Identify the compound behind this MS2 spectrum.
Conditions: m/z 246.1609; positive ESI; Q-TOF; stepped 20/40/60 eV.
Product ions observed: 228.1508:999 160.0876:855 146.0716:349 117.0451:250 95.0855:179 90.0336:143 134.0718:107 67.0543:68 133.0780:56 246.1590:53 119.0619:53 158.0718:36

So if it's [M+H]+, the molecule itself is 246.1609 - 1.0073 = 245.1536 Da.
Of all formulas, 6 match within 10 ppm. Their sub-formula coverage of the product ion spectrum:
C11H20FN3O2 -1.4 ppm, 44%
C14H19N3O +3.3 ppm, 100%
C12H24NO2P -3.4 ppm, 44%
C13H24ClNO -4.2 ppm, 44%
C7H16FN9 +9.6 ppm, 50%
Anyone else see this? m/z 228.1508 fits C14H18N3+ from C14H19N3O but nothing from C7H16FN9.
Final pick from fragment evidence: C14H19N3O, at +3.3 ppm, RDBE 7.
Assign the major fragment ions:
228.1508 C14H18N3+, loss of water (H2O)
160.0876 C9H10N3+, loss of C5H10O
146.0716 C8H8N3+, loss of C6H12O
117.0451 C7H5N2+, loss of C7H15NO
95.0855 C7H11+, loss of C7H9N3O
Parts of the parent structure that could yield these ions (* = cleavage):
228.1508 *C1(C)CCCN(c2ccc(C)c(C#N)n2)CC1
117.0451 *c1ccc(C)c(C#N)n1
What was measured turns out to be Cc1ccc(N2CCCC(C)(O)CC2)nc1C#N, i.e. C14H19N3O.
